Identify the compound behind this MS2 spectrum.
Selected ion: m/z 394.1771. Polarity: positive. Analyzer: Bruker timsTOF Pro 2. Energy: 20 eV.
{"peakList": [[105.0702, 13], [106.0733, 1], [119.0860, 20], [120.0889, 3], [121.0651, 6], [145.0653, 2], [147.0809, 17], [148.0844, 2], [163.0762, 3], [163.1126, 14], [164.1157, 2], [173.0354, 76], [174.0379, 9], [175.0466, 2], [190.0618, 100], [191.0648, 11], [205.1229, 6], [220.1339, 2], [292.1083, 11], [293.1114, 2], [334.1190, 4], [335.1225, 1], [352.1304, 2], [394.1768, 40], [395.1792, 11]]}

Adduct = [M+H]+
Precursor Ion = C22H24N3O4+
Fragments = 292.1083 C17H14N3O2+; 205.1229 C13H17O2+; 190.0618 C9H8N3O2+; 173.0354 C9H5N2O2+; 163.1126 C11H15O+; 147.0809 C10H11O+; 119.0860 C9H11+; 105.0702 C8H9+
Formula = C22H23N3O4
Groups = ester; amide; benzene ring; pyridine; pyrimidine
Smiles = c1cc(C(CC(=O)OC(C)C)NC(=O)c2cnc3ccccn3c2=O)ccc1C
